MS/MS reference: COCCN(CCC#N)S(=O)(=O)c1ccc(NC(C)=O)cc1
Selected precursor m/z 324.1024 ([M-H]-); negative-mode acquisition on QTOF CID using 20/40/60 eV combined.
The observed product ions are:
strong (>30%): 324.102 [C14H18N3O4S-] 133.053 [C8H7NO-]
medium (5-30%): 118.029 [C7H4NO-] 149.048 271.075 [C11H15N2O4S-] 134.025 197.015 [C8H7NO3S-]
weak (<5%): 91.043 [C6H5N-]
